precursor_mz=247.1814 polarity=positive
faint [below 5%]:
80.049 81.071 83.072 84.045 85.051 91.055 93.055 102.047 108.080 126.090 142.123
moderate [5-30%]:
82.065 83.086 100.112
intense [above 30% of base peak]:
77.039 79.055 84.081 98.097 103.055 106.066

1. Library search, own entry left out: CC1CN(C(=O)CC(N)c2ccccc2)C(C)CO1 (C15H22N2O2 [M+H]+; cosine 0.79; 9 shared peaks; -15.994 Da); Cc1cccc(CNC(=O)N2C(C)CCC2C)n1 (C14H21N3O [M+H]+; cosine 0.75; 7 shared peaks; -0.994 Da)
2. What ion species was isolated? [M+H]+
3. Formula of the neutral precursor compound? C15H22N2O
4. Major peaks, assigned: 106.066 C7H8N+; 103.055 C8H7+; 100.112 C6H14N+; 98.097 C6H12N+; 84.081 C5H10N+; 83.086 C6H11+; 79.055 C6H7+; 77.039 C6H5+
5. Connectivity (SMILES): CC1CCCN(C(=O)CC(N)c2ccccc2)C1
6. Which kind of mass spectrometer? Bruker timsTOF Pro 2
7. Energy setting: 60 eV
8. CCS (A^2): 162.0
